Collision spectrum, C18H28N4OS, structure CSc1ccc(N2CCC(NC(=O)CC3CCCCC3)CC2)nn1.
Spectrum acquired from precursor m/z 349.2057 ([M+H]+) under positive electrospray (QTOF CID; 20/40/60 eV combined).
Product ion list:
#M/Z|RA|annotation
97.102|0.072|C7H13+
125.018|0.092|C5H5N2S+
154.044|0.385|C6H8N3S+
180.060|0.058|C8H10N3S+
208.091|0.300|C10H14N3S+
225.117|0.344|C10H17N4S+
227.115|0.023|
349.206|1.000|C18H29N4OS+
